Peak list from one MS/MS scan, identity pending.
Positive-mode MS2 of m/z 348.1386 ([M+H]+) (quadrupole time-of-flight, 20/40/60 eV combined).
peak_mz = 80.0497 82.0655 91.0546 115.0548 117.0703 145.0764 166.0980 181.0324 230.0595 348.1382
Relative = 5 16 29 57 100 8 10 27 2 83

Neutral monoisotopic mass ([M+H]+): 348.1386 - 1.0073 = 347.1313 Da
Neutral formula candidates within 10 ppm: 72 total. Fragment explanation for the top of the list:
C17H19ClFN5 +0.1 ppm, 100%
C10H21N9OS2 +0.8 ppm, 100%
C17H21N3O3S +2.8 ppm, 100%
C18H14FN7 +5.3 ppm, 100%
Fragments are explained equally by C17H21N3O3S and C18H14FN7; identified formula C17H21N3O3S (+2.8 ppm, RDBE 9).
Assign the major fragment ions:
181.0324 C9H9O2S+, loss of C8H13N3O
166.0980 C8H12N3O+, loss of C9H10O2S
117.0703 C9H9+, loss of C8H13N3O3S
115.0548 C9H7+, loss of C8H15N3O3S
91.0546 C7H7+, loss of C10H15N3O3S; benzyl/tropylium
82.0655 C5H8N+, loss of C12H14N2O3S
80.0497 C5H6N+, loss of C12H16N2O3S
Putative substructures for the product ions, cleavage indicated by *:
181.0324 *S(=O)(=O)c1ccc2c(c1)CCC2
166.0980 *N1CCC(c2nc(C)no2)CC1
117.0703 *c1ccc2c(c1)CCC2
115.0548 *c1ccc2c(c1)CCC2
Compound: 1-(2,3-dihydro-1H-indene-5-sulfonyl)-4-(3-methyl-1,2,4-oxadiazol-5-yl)piperidine. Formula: C17H21N3O3S. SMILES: C1CN(S(=O)(=O)c2ccc3c(c2)CCC3)CCC1c1nc(C)no1.
